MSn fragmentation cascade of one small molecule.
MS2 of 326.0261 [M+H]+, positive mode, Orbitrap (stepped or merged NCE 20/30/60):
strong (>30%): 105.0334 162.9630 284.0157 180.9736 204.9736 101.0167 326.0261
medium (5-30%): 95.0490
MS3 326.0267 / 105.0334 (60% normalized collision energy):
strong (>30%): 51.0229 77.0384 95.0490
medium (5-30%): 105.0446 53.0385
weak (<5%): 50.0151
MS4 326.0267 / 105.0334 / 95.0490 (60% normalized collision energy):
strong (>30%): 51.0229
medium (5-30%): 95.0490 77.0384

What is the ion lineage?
C12H12N3O4S2+, minus C5H7N3O3S2 gives C7H5O+
{"formula": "C12H11N3O4S2", "smiles": "CC(=O)Nc1ncc(S(=O)(=O)NC(=O)c2ccccc2)s1"}
